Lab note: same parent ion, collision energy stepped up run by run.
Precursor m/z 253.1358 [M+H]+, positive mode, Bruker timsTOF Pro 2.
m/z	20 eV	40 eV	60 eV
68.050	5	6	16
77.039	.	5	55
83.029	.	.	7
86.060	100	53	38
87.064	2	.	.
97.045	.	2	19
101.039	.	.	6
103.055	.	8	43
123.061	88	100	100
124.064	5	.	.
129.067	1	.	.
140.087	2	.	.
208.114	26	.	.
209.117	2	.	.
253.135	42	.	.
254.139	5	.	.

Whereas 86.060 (C4H8NO+) is the most intense fragment under gentle conditions, 123.061 (C8H8F+) prevails under harsh ones.
FRAGMENTS	208.114 C12H15FNO+; 123.061 C8H8F+; 103.055 C8H7+; 97.045 C6H6F+; 86.060 C4H8NO+; 77.039 C6H5+; 68.050 C4H6N+
FORMULA	C13H17FN2O2
SMILES	Cc1cc(CNC(=O)C2CC(O)CN2)ccc1F
